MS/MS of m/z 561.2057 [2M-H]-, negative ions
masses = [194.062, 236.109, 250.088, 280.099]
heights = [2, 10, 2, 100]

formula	C14H16FNO4
precursor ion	C28H31F2N2O8-
fragments	280.099 C14H15FNO4-; 236.109 C13H15FNO2-
rdbe	7
name	1-[1-(3-fluoro-4-methoxyphenyl)ethyl]-5-oxopyrrolidine-3-carboxylic acid
smiles	COc1ccc(C(C)N2CC(C(=O)O)CC2=O)cc1F
instrument	Bruker timsTOF Pro 2
collision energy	40 eV
ccs	219.9
